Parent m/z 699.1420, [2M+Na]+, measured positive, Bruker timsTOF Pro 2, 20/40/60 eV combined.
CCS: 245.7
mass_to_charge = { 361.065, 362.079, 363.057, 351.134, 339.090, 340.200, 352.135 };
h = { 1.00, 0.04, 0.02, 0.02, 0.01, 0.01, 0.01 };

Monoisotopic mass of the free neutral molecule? 338.0759
So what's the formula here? C15H18N2O3S2
Which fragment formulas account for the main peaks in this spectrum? 361.065 C15H18N2NaO3S2+
